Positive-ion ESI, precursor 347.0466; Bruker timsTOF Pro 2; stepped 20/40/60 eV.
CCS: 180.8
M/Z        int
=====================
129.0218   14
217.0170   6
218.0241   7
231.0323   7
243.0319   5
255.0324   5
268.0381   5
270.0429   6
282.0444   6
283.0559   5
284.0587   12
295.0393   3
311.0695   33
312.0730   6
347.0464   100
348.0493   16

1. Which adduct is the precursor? [M+H]+
2. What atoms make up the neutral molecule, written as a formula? C16H12Cl2N4O
3. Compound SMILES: Cn1ncc(Cl)c1C=C1CCn2c1nc1cc(Cl)ccc1c2=O
